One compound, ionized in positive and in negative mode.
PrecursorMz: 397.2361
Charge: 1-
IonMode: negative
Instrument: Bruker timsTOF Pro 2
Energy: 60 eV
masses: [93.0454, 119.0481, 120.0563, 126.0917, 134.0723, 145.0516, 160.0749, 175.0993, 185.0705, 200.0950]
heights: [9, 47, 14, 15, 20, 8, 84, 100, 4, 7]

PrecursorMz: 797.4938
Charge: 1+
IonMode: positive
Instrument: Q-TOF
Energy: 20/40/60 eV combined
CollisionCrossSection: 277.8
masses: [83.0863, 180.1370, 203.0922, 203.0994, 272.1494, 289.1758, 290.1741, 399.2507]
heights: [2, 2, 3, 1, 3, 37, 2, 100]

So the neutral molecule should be 398.2434 from 397.2361 as [M-H]-, 398.2433 from 797.4938 as [2M+H]+.
FORMULA	C21H30N6O2
FRAGMENTS	from the [M-H]- precursor, 175.0993 C9H11N4-, 134.0723 C7H8N3-, 126.0917 C7H12NO-, 120.0563 C6H6N3-, 93.0454 C5H5N2-
NAME	N-(1-cyclohexanecarbonylpyrrolidin-3-yl)-1',3',5'-trimethyl-1H,1'H-[3,4'-bipyrazole]-5-carboxamide
SMILES	Cc1nn(C)c(C)c1-c1cc(C(=O)NC2CCN(C(=O)C3CCCCC3)C2)[nH]n1
